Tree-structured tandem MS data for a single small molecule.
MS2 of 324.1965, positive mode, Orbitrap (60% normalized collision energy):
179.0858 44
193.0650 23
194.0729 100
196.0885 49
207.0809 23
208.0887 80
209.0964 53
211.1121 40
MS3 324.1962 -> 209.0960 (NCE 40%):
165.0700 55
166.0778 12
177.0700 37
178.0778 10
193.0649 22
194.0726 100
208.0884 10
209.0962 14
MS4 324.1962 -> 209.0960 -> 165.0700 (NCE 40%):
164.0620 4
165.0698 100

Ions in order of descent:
C21H26NO2+ -(C6H13NO)-> C15H13O+ -(C2H4O)-> C13H9+
1. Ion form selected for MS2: [M+H]+
2. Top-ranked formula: C21H25NO2
3. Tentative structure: CCCC(=O)N1CCc2c(-c3ccc(OC)cc3)cccc2C1C
4. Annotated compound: 1-[5-(4-METHOXYPHENYL)-1-METHYL-1,2,3,4-TETRAHYDROISOQUINOLIN-2-YL]BUTAN-1-ONE
